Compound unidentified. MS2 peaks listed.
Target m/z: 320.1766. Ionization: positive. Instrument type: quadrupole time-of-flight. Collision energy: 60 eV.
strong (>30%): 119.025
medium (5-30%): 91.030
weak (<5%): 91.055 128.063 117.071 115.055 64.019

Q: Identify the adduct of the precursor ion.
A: [M+H]+
Q: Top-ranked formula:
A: C20H21N3O
Q: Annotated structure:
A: C1CCCCC12CN(C(=O)c1c[nH]c(C#N)c1)C2c1ccccc1
